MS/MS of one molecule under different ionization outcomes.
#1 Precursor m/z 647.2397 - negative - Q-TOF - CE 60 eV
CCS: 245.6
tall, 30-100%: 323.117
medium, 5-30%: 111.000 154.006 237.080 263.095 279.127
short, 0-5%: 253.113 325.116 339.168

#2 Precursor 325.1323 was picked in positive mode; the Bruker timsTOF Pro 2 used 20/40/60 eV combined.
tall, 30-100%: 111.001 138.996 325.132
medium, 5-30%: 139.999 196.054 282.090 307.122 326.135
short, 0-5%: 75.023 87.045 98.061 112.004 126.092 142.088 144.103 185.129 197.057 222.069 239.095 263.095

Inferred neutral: 324.1235 from 647.2397 as [2M-H]-, 324.1250 from 325.1323 as [M+H]+
Formula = C16H21ClN2O3
Fragments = from the [2M-H]- precursor, 323.117 C16H20ClN2O3-, 279.127 C15H20ClN2O-, 263.095 C14H16ClN2O-, 237.080 C12H14ClN2O-, 111.000 C6H4Cl-
Smiles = O=C(O)CCCN1CCCN(C(=O)c2ccc(Cl)cc2)CC1
